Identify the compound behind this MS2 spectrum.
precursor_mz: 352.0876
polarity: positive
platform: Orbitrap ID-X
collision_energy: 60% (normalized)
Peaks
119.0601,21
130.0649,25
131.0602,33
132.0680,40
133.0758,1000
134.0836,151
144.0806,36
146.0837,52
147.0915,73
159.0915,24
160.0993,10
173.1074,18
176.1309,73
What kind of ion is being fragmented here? [M+H]+. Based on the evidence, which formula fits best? C16H18ClN3O2S. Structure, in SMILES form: CC1CN(C)c2ccccc2N(S(=O)(=O)c2cncc(Cl)c2)C1.
